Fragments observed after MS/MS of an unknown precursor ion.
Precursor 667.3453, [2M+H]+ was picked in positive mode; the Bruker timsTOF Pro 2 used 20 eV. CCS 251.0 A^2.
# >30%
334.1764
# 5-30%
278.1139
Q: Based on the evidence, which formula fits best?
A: C17H23N3O4
Q: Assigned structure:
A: CC(C)(C)N1CC(NC(=O)NCc2ccc3c(c2)OCO3)CC1=O
